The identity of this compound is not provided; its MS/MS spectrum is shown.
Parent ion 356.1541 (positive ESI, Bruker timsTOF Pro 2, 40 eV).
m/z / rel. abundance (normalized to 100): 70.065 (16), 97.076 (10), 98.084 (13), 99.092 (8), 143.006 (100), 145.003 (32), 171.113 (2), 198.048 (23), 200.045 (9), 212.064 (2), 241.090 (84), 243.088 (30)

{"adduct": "[M+H]+", "precursor_ion": "C17H24ClFN3O2+", "fragments": "241.090 C12H15ClFN2+; 198.048 C10H10ClFN+; 143.006 C7H5ClF+; 98.084 C5H10N2+; 70.065 C4H8N+", "formula": "C17H23ClFN3O2", "rdbe": "7", "smiles": "O=C(CN1CCN(Cc2ccc(F)cc2Cl)CC1)N1CCOCC1"}
